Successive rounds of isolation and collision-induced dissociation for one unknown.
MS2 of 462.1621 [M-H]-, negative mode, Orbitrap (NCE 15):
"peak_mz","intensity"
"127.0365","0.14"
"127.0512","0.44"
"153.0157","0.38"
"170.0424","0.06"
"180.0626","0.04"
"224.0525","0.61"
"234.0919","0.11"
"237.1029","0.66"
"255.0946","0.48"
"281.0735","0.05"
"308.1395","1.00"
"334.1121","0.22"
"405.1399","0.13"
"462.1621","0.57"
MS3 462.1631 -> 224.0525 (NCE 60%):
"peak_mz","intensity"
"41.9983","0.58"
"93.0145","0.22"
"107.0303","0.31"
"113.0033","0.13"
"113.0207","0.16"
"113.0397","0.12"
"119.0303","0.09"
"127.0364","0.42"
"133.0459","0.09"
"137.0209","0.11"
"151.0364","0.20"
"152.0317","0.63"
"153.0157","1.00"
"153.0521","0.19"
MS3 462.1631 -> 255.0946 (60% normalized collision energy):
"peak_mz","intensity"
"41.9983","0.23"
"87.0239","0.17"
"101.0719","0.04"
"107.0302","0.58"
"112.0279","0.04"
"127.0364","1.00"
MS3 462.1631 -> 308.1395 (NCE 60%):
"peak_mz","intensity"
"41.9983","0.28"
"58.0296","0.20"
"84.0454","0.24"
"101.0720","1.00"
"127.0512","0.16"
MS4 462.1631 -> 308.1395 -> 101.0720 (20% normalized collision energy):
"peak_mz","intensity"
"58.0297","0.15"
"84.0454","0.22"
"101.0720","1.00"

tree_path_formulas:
C26H22F2N3O3- -(C15H14N2O)-> C11H8F2NO2-
C26H22F2N3O3- -(C14H9NO)-> C12H13F2N2O2-
C26H22F2N3O3- -(C8H4F2O)-> C18H18N3O2- -(C14H9NO)-> C4H9N2O-
1. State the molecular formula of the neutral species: C26H23F2N3O3
2. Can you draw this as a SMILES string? c1ccc2c(c1)-c1ccccc1N(C)C(=O)C2NC(=O)C(C)NC(=O)Cc1cc(F)cc(F)c1
